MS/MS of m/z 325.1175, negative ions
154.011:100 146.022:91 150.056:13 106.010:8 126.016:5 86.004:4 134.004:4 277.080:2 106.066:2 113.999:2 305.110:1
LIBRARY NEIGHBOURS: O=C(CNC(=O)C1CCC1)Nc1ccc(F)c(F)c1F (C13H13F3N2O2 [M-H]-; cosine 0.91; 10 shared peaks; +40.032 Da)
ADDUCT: [M-H]-
FORMULA: C16H17F3N2O2
PRECURSOR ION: C16H16F3N2O2-
SMILES: C=CCC1(C(=O)NCC(=O)Nc2ccc(F)c(F)c2F)CCC1
INSTRUMENT: Bruker timsTOF Pro 2
COLLISION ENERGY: 40 eV
CCS: 174.5
